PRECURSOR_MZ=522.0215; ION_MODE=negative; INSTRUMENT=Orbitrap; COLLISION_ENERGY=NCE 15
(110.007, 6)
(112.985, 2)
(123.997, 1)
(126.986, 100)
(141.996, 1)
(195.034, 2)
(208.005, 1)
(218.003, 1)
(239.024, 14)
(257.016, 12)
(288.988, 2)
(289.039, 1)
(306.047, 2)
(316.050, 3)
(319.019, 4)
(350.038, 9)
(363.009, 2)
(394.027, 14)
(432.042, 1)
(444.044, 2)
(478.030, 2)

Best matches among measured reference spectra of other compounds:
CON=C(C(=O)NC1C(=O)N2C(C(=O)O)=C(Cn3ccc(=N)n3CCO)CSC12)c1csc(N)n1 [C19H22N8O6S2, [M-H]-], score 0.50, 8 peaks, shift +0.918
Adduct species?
[M-H]-
Determine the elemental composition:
C19H17N5O7S3
Which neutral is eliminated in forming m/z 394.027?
C5H4O2S
Can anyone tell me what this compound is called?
Ceftiofur
Give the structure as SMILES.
CON=C(C(=O)NC1C(=O)N2C(C(=O)O)=C(CSC(=O)c3ccco3)CSC12)c1csc(N)n1
